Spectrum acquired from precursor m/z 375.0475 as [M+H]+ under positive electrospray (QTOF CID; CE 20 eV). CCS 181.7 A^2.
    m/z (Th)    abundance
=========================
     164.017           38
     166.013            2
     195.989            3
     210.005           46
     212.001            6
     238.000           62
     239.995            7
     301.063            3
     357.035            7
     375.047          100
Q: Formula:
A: C17H14N2O4S2
Q: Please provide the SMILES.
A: O=C(CSCc1csc(-c2ccco2)n1)Nc1ccc2c(c1)OCO2
